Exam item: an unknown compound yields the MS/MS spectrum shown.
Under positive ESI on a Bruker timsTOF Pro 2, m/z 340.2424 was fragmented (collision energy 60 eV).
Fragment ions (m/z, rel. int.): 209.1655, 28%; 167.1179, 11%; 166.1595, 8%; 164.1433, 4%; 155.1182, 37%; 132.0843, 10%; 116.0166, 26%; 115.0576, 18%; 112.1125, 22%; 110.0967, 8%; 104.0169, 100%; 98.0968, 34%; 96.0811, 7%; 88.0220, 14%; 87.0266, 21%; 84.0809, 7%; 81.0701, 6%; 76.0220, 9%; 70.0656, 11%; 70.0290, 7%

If [M+H]+ is correct, the neutral compound is 340.2424 - 1.0073 = 339.2351 Da.
A 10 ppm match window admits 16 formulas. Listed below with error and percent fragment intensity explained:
C15H34FN3O2S -1.3 ppm, 63%
C18H33N3OS +2.0 ppm, 100%
C15H29N7O2 -9.3 ppm, 49%
Taking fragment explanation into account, C18H33N3OS ranks highest (+2.0 ppm; RDBE 4).
The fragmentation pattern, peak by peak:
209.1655 C12H21N2O+, loss of C6H13NS
155.1182 C8H15N2O+, loss of C10H19NS
116.0166 C4H6NOS+, loss of C14H28N2
104.0169 C3H6NOS+, loss of C15H28N2
98.0968 C6H12N+, loss of C12H22N2OS
Q: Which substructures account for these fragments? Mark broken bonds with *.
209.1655 *C(=O)NC(C)C1CCCN(C2CCC2)C1
155.1182 *C(=O)NC(C)C1CCCN(*)C1
The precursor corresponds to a C18H33N3OS species with structure CC(NC(=O)N1CCSCCC1C)C1CCCN(C2CCC2)C1.
